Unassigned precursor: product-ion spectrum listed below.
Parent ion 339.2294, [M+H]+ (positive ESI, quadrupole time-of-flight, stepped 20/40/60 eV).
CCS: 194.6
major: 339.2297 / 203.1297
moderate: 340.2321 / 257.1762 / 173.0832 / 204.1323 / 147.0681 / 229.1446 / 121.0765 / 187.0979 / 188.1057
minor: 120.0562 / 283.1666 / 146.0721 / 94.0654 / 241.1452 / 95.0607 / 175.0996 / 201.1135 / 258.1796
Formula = C19H26N6
Smiles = Cc1n[nH]cc1C1CCN(c2nccn3nc(C(C)(C)C)cc23)CC1
